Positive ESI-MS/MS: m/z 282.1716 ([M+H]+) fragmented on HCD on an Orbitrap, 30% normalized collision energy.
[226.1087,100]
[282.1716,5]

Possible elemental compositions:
C16H19N5 (+1.0 ppm), C13H28FNS2 (-1.4 ppm), C12H24FNO5 (+1.7 ppm), C13H20FN5O (-3.1 ppm); 5 CHNOPSFCl formulas within 5 ppm
What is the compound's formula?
C16H19N5
Q: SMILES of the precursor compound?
Cc1ccc(-c2nn(C(C)(C)C)c3ncnc(N)c23)cc1
